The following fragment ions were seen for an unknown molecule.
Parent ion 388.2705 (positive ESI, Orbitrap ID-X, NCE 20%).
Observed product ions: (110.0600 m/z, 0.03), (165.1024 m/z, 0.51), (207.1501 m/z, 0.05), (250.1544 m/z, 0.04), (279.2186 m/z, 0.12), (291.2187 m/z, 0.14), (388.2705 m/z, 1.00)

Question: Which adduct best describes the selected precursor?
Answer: [M+H]+
Question: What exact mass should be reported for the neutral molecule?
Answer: 387.2634
Question: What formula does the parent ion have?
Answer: C21H34N5O2+
Question: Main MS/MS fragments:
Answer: 291.2187 C16H27N4O+; 279.2186 C15H27N4O+; 250.1544 C13H20N3O2+; 207.1501 C12H19N2O+; 165.1024 C9H13N2O+
Question: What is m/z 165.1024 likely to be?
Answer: C9H13N2O+
Question: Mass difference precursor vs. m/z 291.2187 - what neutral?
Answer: C5H7NO
Question: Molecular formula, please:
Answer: C21H33N5O2
Question: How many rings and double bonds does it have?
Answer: 8
Question: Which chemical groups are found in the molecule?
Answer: amide, tertiary amine, piperidine, pyrazole
Question: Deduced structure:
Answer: Cc1nc(CN2CCC(CNC(=O)c3cn(C)nc3C(C)(C)C)CC2)oc1C
